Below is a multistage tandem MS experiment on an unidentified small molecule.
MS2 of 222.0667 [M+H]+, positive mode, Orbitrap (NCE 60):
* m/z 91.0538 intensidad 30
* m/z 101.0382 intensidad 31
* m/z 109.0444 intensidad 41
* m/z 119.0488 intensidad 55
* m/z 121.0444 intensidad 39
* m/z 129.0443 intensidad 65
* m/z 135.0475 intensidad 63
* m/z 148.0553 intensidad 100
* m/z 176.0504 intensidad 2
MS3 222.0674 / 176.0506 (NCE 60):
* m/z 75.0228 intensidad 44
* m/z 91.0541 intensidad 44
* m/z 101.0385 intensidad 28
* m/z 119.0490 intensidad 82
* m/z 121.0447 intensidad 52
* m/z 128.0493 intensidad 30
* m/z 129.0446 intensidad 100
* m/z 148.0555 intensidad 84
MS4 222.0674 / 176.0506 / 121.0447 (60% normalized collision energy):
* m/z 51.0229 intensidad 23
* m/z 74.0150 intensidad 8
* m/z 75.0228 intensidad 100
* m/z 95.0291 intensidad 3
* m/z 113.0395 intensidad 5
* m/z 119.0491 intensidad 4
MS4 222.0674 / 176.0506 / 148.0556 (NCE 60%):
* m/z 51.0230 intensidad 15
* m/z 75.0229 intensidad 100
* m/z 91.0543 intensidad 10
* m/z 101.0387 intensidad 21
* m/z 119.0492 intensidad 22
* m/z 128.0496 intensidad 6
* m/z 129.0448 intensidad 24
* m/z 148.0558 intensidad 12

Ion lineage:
C10H9FN3O2+, minus H2N2O gives C10H7FNO+, minus C2HNO gives C8H6F+
C10H9FN3O2+, minus H2N2O gives C10H7FNO+, minus CO gives C9H7FN+
FORMULA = C10H8FN3O2
NAME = 1-(4-fluoro-2-methylphenyl)-1H-1,2,3-triazole-4-carboxylic acid
SMILES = Cc1cc(F)ccc1-n1cc(C(=O)O)nn1
